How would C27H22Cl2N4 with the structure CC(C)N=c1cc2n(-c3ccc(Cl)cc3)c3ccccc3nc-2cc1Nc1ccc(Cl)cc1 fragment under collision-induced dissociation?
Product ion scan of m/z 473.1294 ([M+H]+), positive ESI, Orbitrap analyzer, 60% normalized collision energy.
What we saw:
431.084 <100> 294.080 <60> 429.069 <50> 395.107 <41> 404.074 <16> 278.061 <14> 304.065 <12> 473.130 <12> 305.069 <11> 285.114 <10> 321.091 <9> 319.075 <7> 320.085 <5> 270.104 <4> 443.085 <3>
